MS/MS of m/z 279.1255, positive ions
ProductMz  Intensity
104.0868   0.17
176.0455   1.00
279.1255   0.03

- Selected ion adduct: [M+H]+
- Mass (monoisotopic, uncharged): 278.1179
- What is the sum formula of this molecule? C13H15FN4O2
- Which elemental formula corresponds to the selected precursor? C13H16FN4O2+
- Fragment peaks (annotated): 176.0455 C8H6N3O2+, 104.0868 C5H11FN+
- What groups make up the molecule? lactam; urea; pyridine; piperidine
- Propose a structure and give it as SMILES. O=C1NCc2cc(NC(=O)N3CCCC(F)C3)cnc21
- Instrument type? Orbitrap ID-X
- Collision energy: NCE 30%
